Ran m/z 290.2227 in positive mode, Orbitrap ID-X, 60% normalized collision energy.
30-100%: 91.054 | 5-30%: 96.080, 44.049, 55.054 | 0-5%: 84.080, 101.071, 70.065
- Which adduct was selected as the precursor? [M+H]+
- Which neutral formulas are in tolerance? C17H27N3O (0.0 ppm), C14H28FN3O2 (-3.9 ppm)
- Top-ranked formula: C17H27N3O
- Top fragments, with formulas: 96.080 C6H10N+; 91.054 C7H7+; 84.080 C5H10N+; 55.054 C4H7+; 44.049 C2H6N+
- 2D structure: CCC(NC1CCN(CC(=O)NC)CC1)c1ccccc1
